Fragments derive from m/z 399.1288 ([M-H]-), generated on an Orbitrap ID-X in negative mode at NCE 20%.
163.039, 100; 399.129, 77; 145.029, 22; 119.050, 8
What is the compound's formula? C18H24O10
Superclass/class: Lipids and lipid-like molecules > Glycerolipids
Proper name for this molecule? Regaloside A
Can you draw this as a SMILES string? O=C(C=Cc1ccc(O)cc1)OCC(O)COC1OC(CO)C(O)C(O)C1O
